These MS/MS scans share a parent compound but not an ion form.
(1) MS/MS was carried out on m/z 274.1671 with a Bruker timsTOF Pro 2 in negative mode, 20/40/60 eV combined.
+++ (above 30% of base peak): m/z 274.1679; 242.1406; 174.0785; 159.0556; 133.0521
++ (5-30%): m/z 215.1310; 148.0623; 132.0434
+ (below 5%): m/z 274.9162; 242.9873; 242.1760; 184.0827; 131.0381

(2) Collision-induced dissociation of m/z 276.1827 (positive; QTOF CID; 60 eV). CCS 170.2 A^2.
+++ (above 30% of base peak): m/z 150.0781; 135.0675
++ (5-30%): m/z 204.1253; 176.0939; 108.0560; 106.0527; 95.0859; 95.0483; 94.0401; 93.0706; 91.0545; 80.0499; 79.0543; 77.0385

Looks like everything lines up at 275.1744 from 274.1671 as [M-H]-; 275.1754 from 276.1827 as [M+H]+ neutral.
{"formula": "C14H21N5O", "fragments": "from the [M-H]- precursor, 242.1406 C13H16N5-; 215.1310 C12H15N4-; 174.0785 C8H8N5-; 148.0623 C6H6N5-; 133.0521 C6H5N4-", "name": "N-(3-methoxy-2,2,3-trimethylcyclobutyl)-3-methyl-[1,2,4]triazolo[4,3-b]pyridazin-6-amine", "smiles": "COC1(C)CC(Nc2ccc3nnc(C)n3n2)C1(C)C"}
